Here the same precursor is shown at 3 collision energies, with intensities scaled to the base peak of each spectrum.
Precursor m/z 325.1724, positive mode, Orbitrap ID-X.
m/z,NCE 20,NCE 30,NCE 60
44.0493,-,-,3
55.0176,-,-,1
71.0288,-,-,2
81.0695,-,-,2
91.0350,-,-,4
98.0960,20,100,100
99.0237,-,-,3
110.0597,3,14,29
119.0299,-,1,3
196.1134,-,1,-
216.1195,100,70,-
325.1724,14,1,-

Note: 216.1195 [C11H16F2NO+] is the top peak at low CE, replaced by 98.0960 [C6H12N+] once the energy is high.
1. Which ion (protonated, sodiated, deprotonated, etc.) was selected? [M+H]+
2. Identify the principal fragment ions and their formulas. 216.1195 C11H16F2NO+; 110.0597 C6H8NO+; 98.0960 C6H12N+
3. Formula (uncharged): C17H22F2N2O2
4. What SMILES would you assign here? Cc1cnccc1OCC1CCN(C(=O)C2CC(F)(F)C2)CC1
5. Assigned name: 4-{[1-(3,3-difluorocyclobutanecarbonyl)piperidin-4-yl]methoxy}-3-methylpyridine
